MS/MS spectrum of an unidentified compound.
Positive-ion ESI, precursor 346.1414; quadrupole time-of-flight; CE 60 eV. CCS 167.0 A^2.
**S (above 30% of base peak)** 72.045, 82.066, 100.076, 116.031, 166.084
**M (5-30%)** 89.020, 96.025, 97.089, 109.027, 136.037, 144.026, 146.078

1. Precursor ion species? [M+H]+
2. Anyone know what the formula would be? C12H22F3N3O3S
3. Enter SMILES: FC(F)(F)C1CN(C(=O)N(CC)CC)CC1S(=O)(=O)N(C)C
